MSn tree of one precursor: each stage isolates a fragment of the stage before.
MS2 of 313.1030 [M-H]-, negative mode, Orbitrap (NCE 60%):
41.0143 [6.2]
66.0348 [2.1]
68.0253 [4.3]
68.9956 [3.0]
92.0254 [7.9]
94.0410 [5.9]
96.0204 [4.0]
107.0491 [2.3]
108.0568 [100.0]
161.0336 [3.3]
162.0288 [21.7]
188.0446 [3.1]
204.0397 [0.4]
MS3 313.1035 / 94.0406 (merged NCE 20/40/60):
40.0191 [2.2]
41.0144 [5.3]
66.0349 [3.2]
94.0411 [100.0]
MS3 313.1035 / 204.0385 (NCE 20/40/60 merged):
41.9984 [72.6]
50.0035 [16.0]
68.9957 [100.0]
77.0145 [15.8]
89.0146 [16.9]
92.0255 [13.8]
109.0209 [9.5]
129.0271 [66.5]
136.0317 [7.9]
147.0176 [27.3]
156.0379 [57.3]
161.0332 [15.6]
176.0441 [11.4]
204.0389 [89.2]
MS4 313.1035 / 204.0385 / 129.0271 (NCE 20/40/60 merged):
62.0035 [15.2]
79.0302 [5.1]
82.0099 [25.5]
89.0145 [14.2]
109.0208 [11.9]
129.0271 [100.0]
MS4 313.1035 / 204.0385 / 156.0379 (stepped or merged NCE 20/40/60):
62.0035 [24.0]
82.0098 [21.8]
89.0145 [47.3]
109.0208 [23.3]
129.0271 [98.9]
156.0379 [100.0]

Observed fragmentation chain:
C12H12F3N6O-, minus C8H8F3N3O gives C4H4N3-
C12H12F3N6O-, minus C5H7N3 gives C7H5F3N3O-, minus C2H2FNO gives C5H3F2N2-
C12H12F3N6O-, minus C5H7N3 gives C7H5F3N3O-, minus CHFO gives C6H4F2N3-
1. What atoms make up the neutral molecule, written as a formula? C12H13F3N6O
2. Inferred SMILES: FC(F)(F)c1ccnc(NCC2CCC(c3ncn[nH]3)O2)n1
3. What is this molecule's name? N-{[(2R,5S)-5-(1H-1,2,4-triazol-5-yl)oxolan-2-yl]methyl}-4-(trifluoromethyl)pyrimidin-2-amine
